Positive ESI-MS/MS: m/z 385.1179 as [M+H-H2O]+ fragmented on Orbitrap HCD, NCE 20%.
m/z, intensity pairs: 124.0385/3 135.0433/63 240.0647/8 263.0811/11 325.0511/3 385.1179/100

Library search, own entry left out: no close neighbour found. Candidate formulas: C23H18N2O5 (-1.0 ppm), C10H17F3N8O6 (-2.8 ppm), C24H22N2S2 (-3.1 ppm), C20H19FN2O6 (-3.8 ppm); 91 CHNOPSFCl formulas within 5 ppm. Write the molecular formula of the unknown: C23H18N2O5. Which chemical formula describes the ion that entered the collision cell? C23H17N2O4+. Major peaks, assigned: 263.0811 C16H11N2O2+, 240.0647 C14H10NO3+, 135.0433 C8H7O2+. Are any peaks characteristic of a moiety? 135.0433 = methylenedioxybenzyl or methoxybenzoyl. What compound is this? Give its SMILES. O=C(CC1(O)C(=O)N(Cc2ccc3c(c2)OCO3)c2ccccc21)c1ccccn1.
